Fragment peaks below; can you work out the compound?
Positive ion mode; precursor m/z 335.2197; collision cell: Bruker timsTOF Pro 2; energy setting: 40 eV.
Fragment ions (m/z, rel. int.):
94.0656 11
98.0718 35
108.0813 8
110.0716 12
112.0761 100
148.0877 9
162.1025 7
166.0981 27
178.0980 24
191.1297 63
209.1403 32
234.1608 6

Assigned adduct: [M+H]+. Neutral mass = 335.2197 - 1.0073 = 334.2124 Da.
Entry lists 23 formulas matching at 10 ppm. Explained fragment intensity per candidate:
C16H26N6O2 +2.1 ppm, 100%
C11H27ClN10 +4.7 ppm, 76%
C11H24F2N10 -8.7 ppm, 76%
C14H25F3N6 +9.4 ppm, 76%
Formula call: C16H26N6O2 | +2.1 ppm | RDBE 7
Annotated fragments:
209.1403 C10H17N4O+, loss of C6H10N2O
191.1297 C10H15N4+, loss of C6H12N2O2
166.0981 C8H12N3O+, loss of C8H15N3O
112.0761 C6H10NO+, loss of C10H17N5O
98.0718 C4H8N3+, loss of C12H19N3O2
Solution: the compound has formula C16H26N6O2 and SMILES CC(C)Cc1noc(CN2CCCC(O)(Cc3nncn3C)C2)n1.
